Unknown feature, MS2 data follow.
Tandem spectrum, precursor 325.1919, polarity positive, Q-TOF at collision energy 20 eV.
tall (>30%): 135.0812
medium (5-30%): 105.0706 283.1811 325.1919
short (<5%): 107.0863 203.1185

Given [M+H]+, one obtains M = 325.1919 - 1.0073 = 324.1846 Da.
Against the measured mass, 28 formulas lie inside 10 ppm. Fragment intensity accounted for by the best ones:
C13H24N8S +0.5 ppm, 100%
C18H29O3P -2.5 ppm, 100%
C20H24N2O2 +2.6 ppm, 100%
C19H29ClO2 -3.0 ppm, 100%
C15H25ClN6 +5.2 ppm, 100%
C13H24N8S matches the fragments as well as C20H24N2O2; still, the formula is C20H24N2O2 (+2.6 ppm, RDBE 10).
Going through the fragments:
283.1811 C18H23N2O+, loss of ketene (C2H2O)
135.0812 C9H11O+, loss of C11H14N2O
105.0706 C8H9+, loss of C12H16N2O2
The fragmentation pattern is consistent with COc1ccc(C)cc1CN1CCCN(C(C)=O)c2ccccc21, formula C20H24N2O2.
Isomers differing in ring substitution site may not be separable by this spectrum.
